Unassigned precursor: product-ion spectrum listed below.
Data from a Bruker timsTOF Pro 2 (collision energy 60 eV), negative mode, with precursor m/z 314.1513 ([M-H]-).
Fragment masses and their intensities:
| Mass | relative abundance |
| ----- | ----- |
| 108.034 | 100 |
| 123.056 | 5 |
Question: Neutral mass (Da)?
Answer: 315.1583
Question: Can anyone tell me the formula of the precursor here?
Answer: C17H20N3O3-
Question: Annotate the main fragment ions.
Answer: 123.056 C6H7N2O-, 108.034 C5H4N2O-
Question: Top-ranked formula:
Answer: C17H21N3O3
Question: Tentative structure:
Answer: CC(C)Oc1cccc(CNC(=O)Nc2ccc(=O)n(C)c2)c1
